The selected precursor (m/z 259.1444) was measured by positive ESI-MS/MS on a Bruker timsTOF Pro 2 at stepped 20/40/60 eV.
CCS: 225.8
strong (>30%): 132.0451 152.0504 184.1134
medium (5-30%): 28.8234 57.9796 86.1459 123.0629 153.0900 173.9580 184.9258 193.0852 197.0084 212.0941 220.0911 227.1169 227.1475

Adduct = [M+H]+
Formula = C15H18N2O2
Fragments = 212.0941 C13H12N2O+, 132.0451 C8H6NO+
Smiles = COCc1cccc(NC(=O)c2ccc(C)n2C)c1
